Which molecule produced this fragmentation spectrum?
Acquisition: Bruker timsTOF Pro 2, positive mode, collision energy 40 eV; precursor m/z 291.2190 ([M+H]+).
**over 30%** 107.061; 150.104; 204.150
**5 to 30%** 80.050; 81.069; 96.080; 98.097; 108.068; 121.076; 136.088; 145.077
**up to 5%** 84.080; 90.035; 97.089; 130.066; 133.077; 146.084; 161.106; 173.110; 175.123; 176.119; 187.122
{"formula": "C16H26N4O", "name": "4-({2-[(morpholin-4-yl)methyl]piperidin-1-yl}methyl)pyridin-2-amine", "smiles": "Nc1cc(CN2CCCCC2CN2CCOCC2)ccn1"}
